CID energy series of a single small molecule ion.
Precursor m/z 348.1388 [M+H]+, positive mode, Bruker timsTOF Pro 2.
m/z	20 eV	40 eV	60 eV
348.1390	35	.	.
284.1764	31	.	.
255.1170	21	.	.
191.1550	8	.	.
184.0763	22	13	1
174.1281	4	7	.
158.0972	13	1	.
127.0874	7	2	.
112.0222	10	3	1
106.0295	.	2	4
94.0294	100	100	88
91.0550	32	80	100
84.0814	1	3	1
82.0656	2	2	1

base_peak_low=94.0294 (C5H4NO+); base_peak_high=91.0550 (C7H7+)
- Formula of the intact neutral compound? C17H21N3O3S
- 2D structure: N(C(=O)c1cc[nH]c1)C1CCN(S(=O)(=O)Cc2ccccc2)CC1
